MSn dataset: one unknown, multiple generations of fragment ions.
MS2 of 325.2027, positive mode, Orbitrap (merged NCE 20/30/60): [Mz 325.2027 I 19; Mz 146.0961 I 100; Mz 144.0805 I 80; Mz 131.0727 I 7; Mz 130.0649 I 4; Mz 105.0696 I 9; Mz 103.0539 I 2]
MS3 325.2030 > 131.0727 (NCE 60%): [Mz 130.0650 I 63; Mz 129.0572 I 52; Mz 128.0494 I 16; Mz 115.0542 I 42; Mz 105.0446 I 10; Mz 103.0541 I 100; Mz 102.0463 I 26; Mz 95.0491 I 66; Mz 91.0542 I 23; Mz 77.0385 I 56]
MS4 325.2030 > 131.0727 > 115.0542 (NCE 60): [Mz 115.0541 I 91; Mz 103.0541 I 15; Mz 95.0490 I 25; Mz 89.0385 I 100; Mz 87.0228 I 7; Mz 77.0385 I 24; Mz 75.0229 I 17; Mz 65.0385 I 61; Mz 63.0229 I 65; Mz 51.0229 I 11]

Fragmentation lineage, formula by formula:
C19H25N4O+ -(C10H16N3O)-> C9H9N+ -(H2N)-> C9H7+
Precursor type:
[M+H]+
MolecularFormula:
C19H24N4O
SMILES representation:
CN1Cc2ccccc2C(NC(=O)c2ccnn2C2CCCC2)C1
